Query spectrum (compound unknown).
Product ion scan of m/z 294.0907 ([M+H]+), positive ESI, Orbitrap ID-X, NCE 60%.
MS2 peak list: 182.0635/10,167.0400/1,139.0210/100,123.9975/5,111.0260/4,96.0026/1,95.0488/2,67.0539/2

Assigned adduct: [M+H]+. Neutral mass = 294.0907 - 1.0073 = 293.0834 Da.
Neutral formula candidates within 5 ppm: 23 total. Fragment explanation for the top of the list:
C13H15N3O3S 0.0 ppm, 100%
C8H16ClN7OS +3.0 ppm, 100%
C10H16FN3O4S -3.9 ppm, 100%
Fragment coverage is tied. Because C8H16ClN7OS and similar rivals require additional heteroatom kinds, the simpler C13H15N3O3S is chosen (0.0 ppm; RDBE 8).
Observed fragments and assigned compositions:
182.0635 C9H12NOS+, loss of C4H4N2O2
139.0210 C7H7OS+, loss of C6H9N3O2
111.0260 C6H7S+, loss of C7H9N3O3
Substructure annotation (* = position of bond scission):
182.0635 *CCNC(=O)c1ccc(CC)s1
139.0210 *C(=O)c1ccc(CC)s1
111.0260 *c1ccc(CC)s1
This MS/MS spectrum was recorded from CCc1ccc(C(=O)NCCn2cnc(C(=O)O)c2)s1, which has the formula C13H15N3O3S.
